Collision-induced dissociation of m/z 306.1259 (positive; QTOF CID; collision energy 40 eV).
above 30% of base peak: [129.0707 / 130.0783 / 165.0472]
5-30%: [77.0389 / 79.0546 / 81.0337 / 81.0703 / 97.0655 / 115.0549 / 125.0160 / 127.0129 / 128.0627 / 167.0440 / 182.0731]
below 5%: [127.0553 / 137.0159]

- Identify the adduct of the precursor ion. [M+H]+
- What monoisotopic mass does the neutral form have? 305.1183
- What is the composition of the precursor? C17H21ClNO2+
- Which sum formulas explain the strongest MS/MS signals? 165.0472 C10H10Cl+; 130.0783 C10H10+; 129.0707 C10H9+
- Suggest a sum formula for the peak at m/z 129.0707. C10H9+
- Going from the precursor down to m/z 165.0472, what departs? C7H11NO2
- Do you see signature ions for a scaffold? 125.0160 = chlorobenzyl, 77.0389 = phenyl
- Molecular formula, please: C17H20ClNO2
- Rings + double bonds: 8
- Identify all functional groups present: amide; benzene ring; aryl chloride
- Elucidated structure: O=C(NC(c1ccc(Cl)cc1)C1CC1)C1CC2CCC1O2
- Identity: N-[(4-chlorophenyl)(cyclopropyl)methyl]-7-oxabicyclo[2.2.1]heptane-2-carboxamide
